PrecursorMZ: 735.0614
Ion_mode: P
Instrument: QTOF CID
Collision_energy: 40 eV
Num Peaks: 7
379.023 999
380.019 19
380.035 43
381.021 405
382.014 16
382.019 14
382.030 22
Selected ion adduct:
[2M+Na]+
Formula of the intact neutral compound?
C13H13ClN4O4S
